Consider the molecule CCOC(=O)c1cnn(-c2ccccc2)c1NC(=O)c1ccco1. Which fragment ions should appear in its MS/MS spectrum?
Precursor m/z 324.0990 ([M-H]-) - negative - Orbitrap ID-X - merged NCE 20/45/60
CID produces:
TALL, > 30 %: 324.0988 [C17H14N3O4-] | MEDIUM, 5–30 %: 67.0183 [C4H3O-] 111.0081 141.0451 [C9H5N2-] 184.0506 [C10H6N3O-] 252.0769 [C14H10N3O2-] | SHORT, ≤ 5 %: 41.0028 [C2HO-] 49.0078 [C4H-] 65.0139 65.9979 66.0344 [C4H4N-] 230.0925 [C12H12N3O2-] 257.0482
